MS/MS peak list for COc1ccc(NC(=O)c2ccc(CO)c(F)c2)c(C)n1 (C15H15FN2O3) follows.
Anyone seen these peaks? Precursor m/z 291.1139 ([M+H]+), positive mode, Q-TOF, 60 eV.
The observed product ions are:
strong (>30%): 107.030 [C7H4F+]
medium (5-30%): 97.046 [C6H6F+] 123.056 [C6H7N2O+] 153.036 [C8H6FO2+]
weak (<5%): 77.039 [C6H5+] 81.014 96.044 125.041 [C7H6FO+]
CCS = 171.2
